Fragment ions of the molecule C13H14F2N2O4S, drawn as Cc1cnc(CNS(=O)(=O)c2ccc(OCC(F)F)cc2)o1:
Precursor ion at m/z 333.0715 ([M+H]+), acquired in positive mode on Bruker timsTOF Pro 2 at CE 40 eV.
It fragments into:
- major (>30%): 96.0445 [C5H6NO+]
- moderate (5-30%): 157.0463 [C8H7F2O+] / 111.0243 / 173.0416 / 109.0449 [C7H6F+] / 185.0523 / 83.0292 / 92.0259 [C6H4O+]
- minor (<5%): 221.0099 [C8H7F2O3S+] / 205.0140 [C8H7F2O2S+]
Collision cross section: 175.4
